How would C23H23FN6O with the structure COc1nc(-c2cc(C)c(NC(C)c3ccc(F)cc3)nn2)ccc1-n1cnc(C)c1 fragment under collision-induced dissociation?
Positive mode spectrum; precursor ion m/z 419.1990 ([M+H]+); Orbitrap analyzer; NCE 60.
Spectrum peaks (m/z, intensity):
peak 83.060 I=14
peak 123.060 I=24
peak 171.055 I=13
peak 176.082 I=17
peak 214.098 I=76
peak 226.098 I=53
peak 238.085 I=34
peak 240.114 I=23
peak 252.101 I=41
peak 253.109 I=78
peak 267.124 I=100
peak 297.147 I=17
